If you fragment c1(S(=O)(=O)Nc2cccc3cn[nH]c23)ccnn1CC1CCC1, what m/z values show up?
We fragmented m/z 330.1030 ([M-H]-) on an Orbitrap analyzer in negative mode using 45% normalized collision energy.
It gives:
strong (>30%): 302.0730 330.1048
medium (5-30%): 67.0301 171.0239 199.0552 238.1107 274.0668 135.0932
